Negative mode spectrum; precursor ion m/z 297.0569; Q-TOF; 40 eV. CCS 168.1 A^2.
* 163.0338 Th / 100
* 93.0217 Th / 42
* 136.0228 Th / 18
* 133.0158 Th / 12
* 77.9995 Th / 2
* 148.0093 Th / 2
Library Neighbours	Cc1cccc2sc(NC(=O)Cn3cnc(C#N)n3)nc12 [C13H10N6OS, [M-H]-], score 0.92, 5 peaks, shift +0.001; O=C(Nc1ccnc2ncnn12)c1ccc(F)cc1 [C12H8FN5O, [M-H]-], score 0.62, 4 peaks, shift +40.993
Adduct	[M-H]-
Candidate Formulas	C7H9F3N6O4 (+1.5 ppm), C13H10N6OS (+1.7 ppm), C10H11FN6O2S (-2.2 ppm), C12H14F4O2S (-3.0 ppm), C5H14F4N6S2 (-5.3 ppm); 60 CHNOPSFCl formulas within 10 ppm
Formula	C13H10N6OS
Groups	amide, nitrile, benzene ring, thiazole
Smiles	Cc1ccc2nc(NC(=O)Cn3cnc(C#N)n3)sc2c1
